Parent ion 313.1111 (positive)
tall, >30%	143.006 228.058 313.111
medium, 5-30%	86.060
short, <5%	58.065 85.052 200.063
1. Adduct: [M+H]+
2. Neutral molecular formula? C15H18ClFN2O2
3. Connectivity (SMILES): O=C(NC1CC1)C1CN(Cc2c(F)cccc2Cl)CCO1
4. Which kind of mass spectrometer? Orbitrap ID-X
5. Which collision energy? 30% (normalized)
